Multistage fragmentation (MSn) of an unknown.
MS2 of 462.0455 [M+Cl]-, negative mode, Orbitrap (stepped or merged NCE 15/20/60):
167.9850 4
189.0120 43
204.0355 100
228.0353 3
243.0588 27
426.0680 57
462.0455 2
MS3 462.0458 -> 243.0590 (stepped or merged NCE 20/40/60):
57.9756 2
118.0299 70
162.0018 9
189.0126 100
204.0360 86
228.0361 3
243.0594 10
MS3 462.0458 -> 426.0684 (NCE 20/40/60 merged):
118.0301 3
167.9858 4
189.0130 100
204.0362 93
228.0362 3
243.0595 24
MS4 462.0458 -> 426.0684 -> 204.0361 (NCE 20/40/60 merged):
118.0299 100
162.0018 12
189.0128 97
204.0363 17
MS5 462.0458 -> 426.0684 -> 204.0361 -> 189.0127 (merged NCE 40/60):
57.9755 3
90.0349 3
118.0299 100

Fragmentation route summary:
C21H18Cl2N3O3S- -(C8H7Cl2NO2)-> C13H11N2OS-
C21H18Cl2N3O3S- -(ClH)-> C21H17ClN3O3S-
1. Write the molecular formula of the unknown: C21H18ClN3O3S
2. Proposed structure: COc1ccc(-c2cn3c(CC(=O)Nc4ccc(OC)c(Cl)c4)csc3n2)cc1
